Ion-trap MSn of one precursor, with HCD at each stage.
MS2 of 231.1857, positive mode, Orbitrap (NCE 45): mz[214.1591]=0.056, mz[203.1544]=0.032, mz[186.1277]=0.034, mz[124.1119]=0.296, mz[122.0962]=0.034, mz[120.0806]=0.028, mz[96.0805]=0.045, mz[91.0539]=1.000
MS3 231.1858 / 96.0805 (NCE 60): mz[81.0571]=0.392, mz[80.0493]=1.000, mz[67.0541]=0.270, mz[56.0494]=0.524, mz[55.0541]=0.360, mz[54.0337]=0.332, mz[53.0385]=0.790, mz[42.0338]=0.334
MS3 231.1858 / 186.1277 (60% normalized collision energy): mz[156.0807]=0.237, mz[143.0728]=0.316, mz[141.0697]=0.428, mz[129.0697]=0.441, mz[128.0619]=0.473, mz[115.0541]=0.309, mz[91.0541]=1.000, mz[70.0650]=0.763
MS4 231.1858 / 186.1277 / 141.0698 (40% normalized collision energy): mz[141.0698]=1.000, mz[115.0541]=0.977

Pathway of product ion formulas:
C15H23N2+, minus C9H13N gives C6H10N+
C15H23N2+, minus C2H7N gives C13H16N+, minus C2H7N gives C11H9+
Identify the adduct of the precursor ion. [M+H]+
What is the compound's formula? C15H22N2
Write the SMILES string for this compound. c1ccc(CN2CCCCC23CCNC3)cc1
